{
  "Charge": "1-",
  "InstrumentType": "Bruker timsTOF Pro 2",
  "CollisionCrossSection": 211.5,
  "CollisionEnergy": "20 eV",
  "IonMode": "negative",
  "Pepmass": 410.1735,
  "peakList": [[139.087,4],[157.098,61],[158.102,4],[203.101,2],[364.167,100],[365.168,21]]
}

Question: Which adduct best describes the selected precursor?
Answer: [M+HCOO]-
Question: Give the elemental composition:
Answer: C18H24FN3O4
Question: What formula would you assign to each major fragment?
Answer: 364.167 C18H23FN3O4-; 157.098 C7H13N2O2-; 139.087 C7H11N2O-
Question: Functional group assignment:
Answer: amide; alcohol; urea; benzene ring; pyrrolidine; aryl fluoride
Question: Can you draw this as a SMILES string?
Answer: CNC(=O)CC1CN(C(=O)NCc2cccc(OC3CC3)c2F)CC1O
